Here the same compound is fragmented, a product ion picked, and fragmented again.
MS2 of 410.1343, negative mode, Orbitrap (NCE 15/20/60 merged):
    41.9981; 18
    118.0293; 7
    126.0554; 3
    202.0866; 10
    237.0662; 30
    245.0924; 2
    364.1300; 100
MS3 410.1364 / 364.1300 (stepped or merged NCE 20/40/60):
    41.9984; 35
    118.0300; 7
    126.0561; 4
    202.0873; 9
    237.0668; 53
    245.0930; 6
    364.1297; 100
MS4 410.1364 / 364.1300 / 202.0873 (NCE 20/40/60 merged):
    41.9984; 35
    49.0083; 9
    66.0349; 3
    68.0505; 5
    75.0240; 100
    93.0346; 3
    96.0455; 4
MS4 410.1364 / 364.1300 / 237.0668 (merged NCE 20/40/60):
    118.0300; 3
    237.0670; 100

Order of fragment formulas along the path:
C21H20N3O6-, minus CH2O2 gives C20H18N3O4-, minus C6H9NO2 gives C14H9N2O2-
adduct	[M+HCOO]-
formula	C20H19N3O4
smiles	O=C(NC(CO)C1CC1)c1ccc2c(=O)n(-c3ccccc3)c(=O)[nH]c2c1
